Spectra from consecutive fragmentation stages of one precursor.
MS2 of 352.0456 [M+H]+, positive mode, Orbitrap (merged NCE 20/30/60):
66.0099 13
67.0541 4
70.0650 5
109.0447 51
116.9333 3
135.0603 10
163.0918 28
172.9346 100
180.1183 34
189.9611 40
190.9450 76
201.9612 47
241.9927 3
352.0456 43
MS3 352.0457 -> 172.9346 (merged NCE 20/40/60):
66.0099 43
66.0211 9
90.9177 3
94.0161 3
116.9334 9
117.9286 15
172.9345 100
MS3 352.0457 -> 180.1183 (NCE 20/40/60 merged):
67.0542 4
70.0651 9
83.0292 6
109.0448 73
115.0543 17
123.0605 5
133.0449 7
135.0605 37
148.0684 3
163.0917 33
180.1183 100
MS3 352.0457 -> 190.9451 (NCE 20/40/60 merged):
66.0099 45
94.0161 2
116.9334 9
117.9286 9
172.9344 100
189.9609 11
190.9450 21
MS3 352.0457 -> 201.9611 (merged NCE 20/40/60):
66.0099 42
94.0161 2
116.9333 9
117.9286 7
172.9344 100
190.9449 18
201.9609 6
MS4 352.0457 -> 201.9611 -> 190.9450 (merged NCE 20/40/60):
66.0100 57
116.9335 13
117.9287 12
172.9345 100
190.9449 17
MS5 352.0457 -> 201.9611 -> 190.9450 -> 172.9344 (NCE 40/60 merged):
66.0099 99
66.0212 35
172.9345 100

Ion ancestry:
C15H16BrFN3O+ -(C11H14FN)-> C4H2BrN2O+
C15H16BrFN3O+ -(C4HBrN2O)-> C11H15FN+
C15H16BrFN3O+ -(C10H11F)-> C5H5BrN3O+
Q: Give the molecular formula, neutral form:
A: C15H15BrFN3O
Q: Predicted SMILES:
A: c1n[nH]c(C(=O)N2CCCC2Cc2cccc(F)c2)c1Br
